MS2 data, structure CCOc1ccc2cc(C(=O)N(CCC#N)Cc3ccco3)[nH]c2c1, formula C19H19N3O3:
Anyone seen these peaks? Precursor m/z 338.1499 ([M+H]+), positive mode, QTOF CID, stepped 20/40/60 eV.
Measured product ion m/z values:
large [>30%] | 81.034 [C5H5O+] / 188.071 [C11H10NO2+]
medium [5-30%] | 160.040 [C9H6NO2+] / 242.118 / 105.034 [C7H5O+] / 132.045 [C8H6NO+] / 174.092
small [<5%] | 270.125 [C15H16N3O2+] / 338.150 [C19H20N3O3+] / 160.076 [C10H10NO+]
CCS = 182.1
